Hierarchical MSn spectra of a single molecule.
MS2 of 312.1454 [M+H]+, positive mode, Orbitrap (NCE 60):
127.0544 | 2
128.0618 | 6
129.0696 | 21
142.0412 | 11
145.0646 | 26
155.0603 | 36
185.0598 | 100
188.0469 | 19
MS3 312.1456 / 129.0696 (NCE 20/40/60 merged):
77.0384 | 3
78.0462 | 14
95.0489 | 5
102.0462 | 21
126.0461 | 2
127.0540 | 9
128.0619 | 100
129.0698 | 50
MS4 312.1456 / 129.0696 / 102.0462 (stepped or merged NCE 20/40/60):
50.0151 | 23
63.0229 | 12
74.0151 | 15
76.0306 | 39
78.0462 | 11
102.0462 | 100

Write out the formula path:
C16H18N5O2+, minus C6H9N5O2 gives C10H9+, minus C2H3 gives C8H6+
Formula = C16H17N5O2
Smiles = CCCn1nnc(NC(=O)c2cc3ccccc3cc2OC)n1
Name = 3-methoxy-N-(2-propyl-2H-tetraazol-5-yl)-2-naphthamide
